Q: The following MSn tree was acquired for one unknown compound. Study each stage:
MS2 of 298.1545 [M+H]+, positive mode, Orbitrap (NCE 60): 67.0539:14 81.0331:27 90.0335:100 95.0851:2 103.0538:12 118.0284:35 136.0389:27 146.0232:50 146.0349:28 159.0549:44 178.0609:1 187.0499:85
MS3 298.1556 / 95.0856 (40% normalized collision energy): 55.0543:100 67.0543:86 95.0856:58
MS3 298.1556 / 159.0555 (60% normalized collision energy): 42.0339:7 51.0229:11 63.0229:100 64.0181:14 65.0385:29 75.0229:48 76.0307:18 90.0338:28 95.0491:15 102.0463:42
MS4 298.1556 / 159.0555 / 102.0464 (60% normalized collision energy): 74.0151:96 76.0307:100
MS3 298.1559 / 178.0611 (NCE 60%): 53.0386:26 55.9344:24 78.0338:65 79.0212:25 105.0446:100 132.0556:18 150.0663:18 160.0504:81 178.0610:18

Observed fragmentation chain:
C17H20N3O2+, minus C10H9N3O2 gives C7H11+
C17H20N3O2+, minus C8H13NO gives C9H7N2O+
Deduce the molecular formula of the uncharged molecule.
C17H19N3O2
Top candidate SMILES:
Cc1nnc(-c2ccc(C(=O)N3CCC(C4CC4)C3)cc2)o1
